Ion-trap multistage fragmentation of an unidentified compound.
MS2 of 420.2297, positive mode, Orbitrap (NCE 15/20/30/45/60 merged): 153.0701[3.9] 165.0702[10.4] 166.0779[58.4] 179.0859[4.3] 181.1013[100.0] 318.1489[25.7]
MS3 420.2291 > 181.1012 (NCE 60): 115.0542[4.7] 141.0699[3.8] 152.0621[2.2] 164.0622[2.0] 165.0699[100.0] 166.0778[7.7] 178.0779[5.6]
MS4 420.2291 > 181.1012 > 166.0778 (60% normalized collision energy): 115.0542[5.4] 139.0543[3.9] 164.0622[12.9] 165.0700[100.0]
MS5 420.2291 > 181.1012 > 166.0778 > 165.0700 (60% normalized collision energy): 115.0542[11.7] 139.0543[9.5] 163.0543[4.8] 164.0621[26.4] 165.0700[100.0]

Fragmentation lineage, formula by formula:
C25H30N3O3+ -(C11H17N3O3)-> C14H13+ -(CH3)-> C13H10+ -(H)-> C13H9+
Adduct: [M+H]+
Formula: C25H29N3O3
Class: Benzene and substituted derivatives / Biphenyls and derivatives
Smiles: COc1nc(OCc2cccc(-c3ccccc3)c2C)ccc1CNCCNC(C)=O
